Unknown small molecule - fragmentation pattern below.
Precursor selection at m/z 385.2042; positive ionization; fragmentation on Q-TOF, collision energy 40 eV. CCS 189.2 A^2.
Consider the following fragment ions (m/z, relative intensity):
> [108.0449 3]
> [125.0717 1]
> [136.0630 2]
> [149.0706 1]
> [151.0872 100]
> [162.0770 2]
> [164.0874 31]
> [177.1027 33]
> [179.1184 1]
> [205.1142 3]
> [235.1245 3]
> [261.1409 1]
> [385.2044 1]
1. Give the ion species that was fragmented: [M+H]+
2. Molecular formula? C21H25FN4O2
3. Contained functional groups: lactam; methoxy; tertiary amine; aniline nitrogen; benzene ring; pyridine; piperazine
4. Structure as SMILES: c1(OC)ccnc(N2CCN(C3CCCN(c4ccccc4F)C3=O)CC2)c1
